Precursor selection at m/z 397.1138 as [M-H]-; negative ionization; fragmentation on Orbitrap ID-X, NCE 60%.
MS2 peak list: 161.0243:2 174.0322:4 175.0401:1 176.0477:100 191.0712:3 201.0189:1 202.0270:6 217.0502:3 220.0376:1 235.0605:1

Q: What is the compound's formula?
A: C18H22O10
Q: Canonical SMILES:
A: COc1c(OC2OC(CO)C(O)C(O)C2O)c(CCC(=O)O)cc2ccoc12
Q: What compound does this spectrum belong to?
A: Cnidioside B
